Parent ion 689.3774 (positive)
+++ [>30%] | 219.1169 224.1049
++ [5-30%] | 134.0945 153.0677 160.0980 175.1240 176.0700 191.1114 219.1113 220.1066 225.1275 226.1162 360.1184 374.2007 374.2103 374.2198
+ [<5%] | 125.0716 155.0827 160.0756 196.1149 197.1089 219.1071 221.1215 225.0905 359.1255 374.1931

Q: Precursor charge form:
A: [2M+H]+
Q: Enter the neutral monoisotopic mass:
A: 344.1848
Q: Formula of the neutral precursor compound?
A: C18H24N4O3
Q: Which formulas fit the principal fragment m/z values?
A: 224.1049 C10H14N3O3+; 175.1240 C11H15N2+; 153.0677 C7H9N2O2+; 134.0945 C9H12N+; 125.0716 C6H9N2O+
Q: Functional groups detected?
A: amide, tertiary amine, benzene ring
Q: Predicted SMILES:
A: Cc1cccc(NC(=O)CN(C)C(=O)c2cc(CN(C)C)on2)c1C
Q: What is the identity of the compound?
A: 2-(1-{5-[(dimethylamino)methyl]-1,2-oxazol-3-yl}-N-methylformamido)-N-(2,3-dimethylphenyl)acetamide
Q: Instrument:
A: Bruker timsTOF Pro 2
Q: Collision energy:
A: 60 eV
Q: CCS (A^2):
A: 259.3
